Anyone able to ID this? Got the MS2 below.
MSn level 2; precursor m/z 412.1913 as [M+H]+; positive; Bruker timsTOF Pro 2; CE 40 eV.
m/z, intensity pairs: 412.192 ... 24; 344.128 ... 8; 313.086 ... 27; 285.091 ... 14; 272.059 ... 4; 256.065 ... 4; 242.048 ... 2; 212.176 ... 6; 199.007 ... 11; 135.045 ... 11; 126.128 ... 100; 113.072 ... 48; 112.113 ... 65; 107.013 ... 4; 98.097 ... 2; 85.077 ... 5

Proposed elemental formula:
C19H29N3O5S
Equivalents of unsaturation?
7
Structure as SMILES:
CNC(=O)CN(CCN(C)C1CCCC1)S(=O)(=O)c1cccc2c1OCCO2
Common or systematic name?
2-(N-{2-[cyclopentyl(methyl)amino]ethyl}-2,3-dihydro-1,4-benzodioxine-5-sulfonamido)-N-methylacetamide
